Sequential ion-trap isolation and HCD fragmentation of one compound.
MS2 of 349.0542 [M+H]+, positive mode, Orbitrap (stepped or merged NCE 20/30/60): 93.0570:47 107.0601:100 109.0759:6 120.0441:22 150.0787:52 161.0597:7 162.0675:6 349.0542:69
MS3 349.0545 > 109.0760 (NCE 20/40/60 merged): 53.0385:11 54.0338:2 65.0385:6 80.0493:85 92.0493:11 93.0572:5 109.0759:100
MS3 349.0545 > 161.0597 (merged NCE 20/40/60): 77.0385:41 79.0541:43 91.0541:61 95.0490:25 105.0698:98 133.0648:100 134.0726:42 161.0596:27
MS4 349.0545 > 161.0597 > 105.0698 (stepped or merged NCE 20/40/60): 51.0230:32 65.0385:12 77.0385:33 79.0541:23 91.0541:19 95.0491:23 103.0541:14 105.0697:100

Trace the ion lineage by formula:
C16H18BrN2O2+ -(C10H9BrO2)-> C6H9N2+
C16H18BrN2O2+ -(C6H9BrN2)-> C10H9O2+ -(C2O2)-> C8H9+
- Empirical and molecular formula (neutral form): C16H17BrN2O2
- Identify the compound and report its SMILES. O(CC(=O)NCc1cccnc1)c1c(C)cc(C)cc1Br
